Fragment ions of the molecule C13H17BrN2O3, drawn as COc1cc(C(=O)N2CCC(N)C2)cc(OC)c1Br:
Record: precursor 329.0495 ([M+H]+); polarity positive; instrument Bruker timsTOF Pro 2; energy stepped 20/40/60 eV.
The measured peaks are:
78.0473; 3
108.0577; 7
146.9448; 2
154.9501; 16
156.9293; 6
169.9372; 8
184.9243; 10
186.9763; 9
199.9477; 17
214.9712; 13
242.9658; 100
329.0497; 32
CCS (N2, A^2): 169.3
